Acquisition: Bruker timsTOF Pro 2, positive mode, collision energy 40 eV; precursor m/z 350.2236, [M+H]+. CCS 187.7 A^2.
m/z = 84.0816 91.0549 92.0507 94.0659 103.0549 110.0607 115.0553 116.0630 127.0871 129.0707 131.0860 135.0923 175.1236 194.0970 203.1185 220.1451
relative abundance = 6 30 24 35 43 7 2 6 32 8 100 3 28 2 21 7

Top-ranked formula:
C22H27N3O
Tentative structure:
O=C(NC1(c2ccccc2)CCC1)C1CCCN(Cc2cccnc2)C1
